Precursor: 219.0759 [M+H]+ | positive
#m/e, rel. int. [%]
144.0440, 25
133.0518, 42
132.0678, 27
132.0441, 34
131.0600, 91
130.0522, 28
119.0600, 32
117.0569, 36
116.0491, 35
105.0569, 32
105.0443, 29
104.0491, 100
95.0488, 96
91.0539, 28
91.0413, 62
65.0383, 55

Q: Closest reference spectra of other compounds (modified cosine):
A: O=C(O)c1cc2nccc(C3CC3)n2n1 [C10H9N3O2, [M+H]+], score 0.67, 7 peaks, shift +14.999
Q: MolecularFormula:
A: C11H10N2O3
Q: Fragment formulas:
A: 132.0678 C8H8N2+; 131.0600 C8H7N2+; 130.0522 C8H6N2+
Q: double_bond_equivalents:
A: 8
Q: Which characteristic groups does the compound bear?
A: carboxylic acid; methoxy; benzene ring; pyrazole
Q: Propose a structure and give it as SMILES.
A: COc1c(C(=O)O)cnn1-c1ccccc1
Q: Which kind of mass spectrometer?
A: Orbitrap ID-X
Q: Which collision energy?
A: NCE 60
